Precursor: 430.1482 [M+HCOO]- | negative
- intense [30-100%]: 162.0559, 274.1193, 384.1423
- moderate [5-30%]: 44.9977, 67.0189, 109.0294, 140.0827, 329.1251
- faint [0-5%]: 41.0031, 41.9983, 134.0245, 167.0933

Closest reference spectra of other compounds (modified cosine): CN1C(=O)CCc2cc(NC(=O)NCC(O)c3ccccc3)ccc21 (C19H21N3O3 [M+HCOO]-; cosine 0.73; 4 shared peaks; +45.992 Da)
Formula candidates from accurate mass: C17H19N7O4 (+0.4 ppm), C13H24FN3O9 (+0.9 ppm), C17H27N3O3S2 (+1.6 ppm), C10H25ClN9O3P (-1.7 ppm), C16H32ClNO3S2 (-3.2 ppm); 49 CHNOPSFCl formulas within 5 ppm
Neutral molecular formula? C17H19N7O4
Q: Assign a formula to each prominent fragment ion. 384.1423 C17H18N7O4-; 274.1193 C14H16N3O3-; 162.0559 C9H8NO2-; 109.0294 C6H5O2-; 67.0189 C4H3O-
Neutral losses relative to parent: CH2O2 (formic acid from the adduct) to 384.1423
Substructure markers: 41.9983 = cyanate
Identify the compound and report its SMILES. Cc1oc(-c2ccco2)nc1CC(=O)N1CCN(C(=O)Cn2cnnn2)CC1
Which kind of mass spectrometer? Orbitrap ID-X, MSn scans merged into one pseudo-MS2
Energy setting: merged NCE 15/20/40/60
